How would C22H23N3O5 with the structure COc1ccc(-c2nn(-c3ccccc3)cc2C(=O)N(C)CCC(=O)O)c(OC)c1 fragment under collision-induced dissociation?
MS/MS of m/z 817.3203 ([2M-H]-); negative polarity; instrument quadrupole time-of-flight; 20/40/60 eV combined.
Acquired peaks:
m/e: 408.156 274.098 322.119 161.073
RelativeIntensity: 999 332 21 20
assignment: [C22H22N3O5-] [C17H12N3O-] [C18H16N3O3-] -
